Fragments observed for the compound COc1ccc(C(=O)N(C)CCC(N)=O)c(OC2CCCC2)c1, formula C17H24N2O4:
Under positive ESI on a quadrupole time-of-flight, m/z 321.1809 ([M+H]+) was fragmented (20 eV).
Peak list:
151.039: 0.38; 201.091: 0.09; 219.102: 1.00; 304.155: 0.02
